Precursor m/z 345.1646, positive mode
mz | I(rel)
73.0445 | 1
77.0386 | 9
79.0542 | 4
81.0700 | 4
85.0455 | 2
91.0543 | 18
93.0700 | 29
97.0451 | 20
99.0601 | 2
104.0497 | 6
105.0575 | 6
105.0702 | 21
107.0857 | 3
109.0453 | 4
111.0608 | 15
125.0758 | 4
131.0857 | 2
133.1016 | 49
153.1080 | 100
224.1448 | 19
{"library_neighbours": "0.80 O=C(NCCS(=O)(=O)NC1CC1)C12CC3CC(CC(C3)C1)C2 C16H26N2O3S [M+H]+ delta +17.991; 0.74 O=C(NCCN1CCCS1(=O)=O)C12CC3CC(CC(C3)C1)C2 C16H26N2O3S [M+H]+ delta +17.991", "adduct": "[M+H]+", "formula": "C16H25FN2O3S", "fragments": "224.1448 C13H19FNO+, 153.1080 C10H14F+, 133.1016 C10H13+, 111.0608 C7H8F+, 105.0702 C8H9+, 97.0451 C6H6F+, 93.0700 C7H9+, 91.0543 C7H7+", "smiles": "O=C(NCCN1CCCS1(=O)=O)C12CC3CC(CC(F)(C3)C1)C2", "instrument": "Bruker timsTOF Pro 2", "collision_energy": "60 eV", "ccs": "177.7"}
